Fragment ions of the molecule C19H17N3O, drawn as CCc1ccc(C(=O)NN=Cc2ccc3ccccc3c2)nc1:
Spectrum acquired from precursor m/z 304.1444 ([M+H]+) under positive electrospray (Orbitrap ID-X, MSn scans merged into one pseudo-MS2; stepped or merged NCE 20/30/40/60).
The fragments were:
124.0756 100
304.1445 94 C19H18N3O+
79.0541 40
133.0759 18 C8H9N2+
155.0603 16
154.0650 14 C11H8N+
77.0385 12 C6H5+
95.0490 12
118.0525 12 C7H6N2+
145.0648 11
151.0865 10 C8H11N2O+
